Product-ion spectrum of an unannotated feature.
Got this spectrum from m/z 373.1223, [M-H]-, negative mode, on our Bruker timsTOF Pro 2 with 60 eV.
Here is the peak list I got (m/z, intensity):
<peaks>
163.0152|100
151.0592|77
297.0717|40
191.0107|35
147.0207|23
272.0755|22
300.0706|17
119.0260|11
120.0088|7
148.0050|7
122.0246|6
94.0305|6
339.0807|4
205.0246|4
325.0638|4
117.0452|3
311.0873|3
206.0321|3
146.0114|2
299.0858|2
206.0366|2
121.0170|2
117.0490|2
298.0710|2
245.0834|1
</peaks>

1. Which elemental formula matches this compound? C19H22N2O4S
2. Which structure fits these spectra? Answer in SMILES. COc1cc(NC(=O)c2cc3c(s2)CCCCC3)c(C(N)=O)cc1OC
